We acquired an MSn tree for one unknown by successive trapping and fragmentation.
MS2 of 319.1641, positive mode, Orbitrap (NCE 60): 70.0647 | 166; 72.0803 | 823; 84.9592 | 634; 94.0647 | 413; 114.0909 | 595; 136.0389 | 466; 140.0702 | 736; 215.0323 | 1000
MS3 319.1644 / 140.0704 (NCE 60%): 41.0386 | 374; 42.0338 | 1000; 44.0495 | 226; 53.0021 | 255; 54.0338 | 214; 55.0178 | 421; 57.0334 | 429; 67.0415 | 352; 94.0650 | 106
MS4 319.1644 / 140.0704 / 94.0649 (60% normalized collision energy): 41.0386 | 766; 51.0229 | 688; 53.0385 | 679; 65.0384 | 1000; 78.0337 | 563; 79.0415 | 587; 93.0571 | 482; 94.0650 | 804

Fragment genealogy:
C17H23N2O4+, minus C10H13NO2 gives C7H10NO2+, minus CH2O2 gives C6H8N+
adduct: [M+H]+
formula: C17H22N2O4
smiles: CCCOc1ccccc1N1C(=O)CC(N2CCOCC2)C1=O
